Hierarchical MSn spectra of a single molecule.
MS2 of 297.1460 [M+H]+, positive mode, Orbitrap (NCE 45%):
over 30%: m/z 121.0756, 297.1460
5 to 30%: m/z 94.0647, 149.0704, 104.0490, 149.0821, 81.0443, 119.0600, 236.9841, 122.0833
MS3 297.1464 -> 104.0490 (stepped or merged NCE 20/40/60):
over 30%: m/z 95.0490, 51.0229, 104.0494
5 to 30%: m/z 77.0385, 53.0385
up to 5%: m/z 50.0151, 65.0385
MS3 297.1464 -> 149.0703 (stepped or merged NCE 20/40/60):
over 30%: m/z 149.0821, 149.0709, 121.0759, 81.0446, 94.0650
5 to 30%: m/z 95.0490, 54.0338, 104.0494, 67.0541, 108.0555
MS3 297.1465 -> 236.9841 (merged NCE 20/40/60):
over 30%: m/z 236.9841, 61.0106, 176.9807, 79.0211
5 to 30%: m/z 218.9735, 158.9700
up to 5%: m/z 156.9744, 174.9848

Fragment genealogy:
C15H17N6O+ -(C8H11N5O)-> C7H6N+
C15H17N6O+ -(C7H8N4)-> C8H9N2O+
1. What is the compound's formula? C15H16N6O
2. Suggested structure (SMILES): C1CC(C(=O)Nc2cnc3n[nH]c(C)c3c2)Cc2cncn21
